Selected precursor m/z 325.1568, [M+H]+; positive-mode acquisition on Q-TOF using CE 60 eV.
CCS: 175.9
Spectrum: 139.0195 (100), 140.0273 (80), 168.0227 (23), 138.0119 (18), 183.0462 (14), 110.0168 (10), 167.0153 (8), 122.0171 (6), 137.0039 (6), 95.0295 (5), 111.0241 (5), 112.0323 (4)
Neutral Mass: 324.1485
Precursor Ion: C16H22FN2O4+
Formula: C16H21FN2O4
Smiles: COc1ccc(F)c(C(=O)N2CC3OCCN(C)C3C2)c1OC
